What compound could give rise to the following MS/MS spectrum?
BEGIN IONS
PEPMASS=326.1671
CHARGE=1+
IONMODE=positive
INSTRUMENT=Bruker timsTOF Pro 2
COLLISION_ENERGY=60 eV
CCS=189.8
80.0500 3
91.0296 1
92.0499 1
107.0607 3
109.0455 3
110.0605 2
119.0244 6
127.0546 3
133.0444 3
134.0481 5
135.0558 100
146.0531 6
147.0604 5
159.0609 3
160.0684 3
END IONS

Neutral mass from [M+H]+: 326.1671 - 1.0073 = 325.1598 Da.
Taking C19H20FN3O from the 30 candidates at 10 ppm (+2.4 ppm error, RDBE 11).
Key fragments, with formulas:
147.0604 C10H8F+, loss of C9H13N3O
146.0531 C10H7F+, loss of C9H14N3O
135.0558 C7H7N2O+, loss of C12H14FN
134.0481 C7H6N2O+, loss of C12H15FN
127.0546 C10H7+, loss of C9H14FN3O
119.0244 C6H3N2O+, loss of C13H18FN
109.0455 C7H6F+, loss of C12H15N3O; fluorobenzyl
Possible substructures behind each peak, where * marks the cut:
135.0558 *C(=O)Nc1ccnc(C)c1
134.0481 *C(=O)Nc1ccnc(C)c1
119.0244 *C(=O)Nc1ccnc(*)c1
Record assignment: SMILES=Cc1cc(NC(=O)N2CCC(=Cc3cccc(F)c3)CC2)ccn1; formula=C19H20FN3O
